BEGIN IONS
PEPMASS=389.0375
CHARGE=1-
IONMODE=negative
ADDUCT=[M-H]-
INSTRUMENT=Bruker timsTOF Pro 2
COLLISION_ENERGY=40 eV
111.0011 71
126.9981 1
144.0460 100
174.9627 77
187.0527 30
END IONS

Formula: C18H15ClN2O4S
Smiles: O=C(NCCS(=O)(=O)c1ccc(Cl)cc1)c1cc2ccccc2c(=O)[nH]1
